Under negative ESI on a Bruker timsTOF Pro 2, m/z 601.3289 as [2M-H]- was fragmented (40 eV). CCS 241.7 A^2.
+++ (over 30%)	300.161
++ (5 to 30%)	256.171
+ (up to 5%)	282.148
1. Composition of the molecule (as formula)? C18H23NO3
2. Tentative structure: O=C(O)C1CCCC(C(=O)NCc2ccc(C3CC3)cc2)C1
3. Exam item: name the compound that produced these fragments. 3-{[(4-cyclopropylphenyl)methyl]carbamoyl}cyclohexane-1-carboxylic acid
